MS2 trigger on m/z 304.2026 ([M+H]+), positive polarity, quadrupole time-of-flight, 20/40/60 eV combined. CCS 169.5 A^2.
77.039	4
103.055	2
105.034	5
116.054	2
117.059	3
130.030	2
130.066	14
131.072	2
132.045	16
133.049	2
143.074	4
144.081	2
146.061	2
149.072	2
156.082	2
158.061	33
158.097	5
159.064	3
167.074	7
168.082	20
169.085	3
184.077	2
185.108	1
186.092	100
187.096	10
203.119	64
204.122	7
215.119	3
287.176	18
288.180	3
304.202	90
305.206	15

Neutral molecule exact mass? 303.1947. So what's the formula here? C17H25N3O2. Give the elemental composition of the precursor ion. C17H26N3O2+. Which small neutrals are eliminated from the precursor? H3N (ammonia) to 287.176. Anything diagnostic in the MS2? 105.034 = benzoyl; 77.039 = phenyl. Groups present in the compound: amide; secondary amine; aniline nitrogen; benzene ring; piperidine. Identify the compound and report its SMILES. CC1(CNC2CCCN(c3ccccc3C(N)=O)C2)COC1.
